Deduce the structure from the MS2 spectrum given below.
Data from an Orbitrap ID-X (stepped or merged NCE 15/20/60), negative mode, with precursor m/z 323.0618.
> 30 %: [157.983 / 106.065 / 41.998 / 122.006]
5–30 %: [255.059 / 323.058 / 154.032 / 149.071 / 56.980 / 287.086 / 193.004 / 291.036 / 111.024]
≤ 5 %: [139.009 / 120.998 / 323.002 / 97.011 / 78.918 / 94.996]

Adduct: [M-H]-
Formula: C15H17ClN2O2S
Smiles: COC(CNC(=O)Nc1ccccc1C)c1ccc(Cl)s1
